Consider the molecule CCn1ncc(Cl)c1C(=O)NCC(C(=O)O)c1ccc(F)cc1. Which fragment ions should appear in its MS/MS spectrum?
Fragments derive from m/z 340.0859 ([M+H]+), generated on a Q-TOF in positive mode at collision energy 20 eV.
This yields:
Strong, >30%: m/z 340.086, 157.016, 294.081, 266.049
Medium, 5-30%: m/z 294.044, 158.013, 186.043, 128.986, 121.045
Weak, <5%: m/z 149.041, 322.075, 164.051, 312.056, 138.072, 131.037, 251.074
Collision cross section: 256.9
